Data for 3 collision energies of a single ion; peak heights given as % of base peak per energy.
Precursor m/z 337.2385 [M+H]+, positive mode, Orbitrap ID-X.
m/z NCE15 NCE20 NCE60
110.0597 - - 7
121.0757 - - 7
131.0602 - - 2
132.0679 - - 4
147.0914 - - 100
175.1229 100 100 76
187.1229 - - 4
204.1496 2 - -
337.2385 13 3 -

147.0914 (C9H11N2+) becomes the base peak at high energy, while 175.1229 (C11H15N2+) holds that role at low energy.
formula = C21H28N4
name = 1-phenyl-4-{[2-(1-piperidinyl)-3-pyridinyl]methyl}piperazine
smiles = c1ccc(N2CCN(Cc3cccnc3N3CCCCC3)CC2)cc1
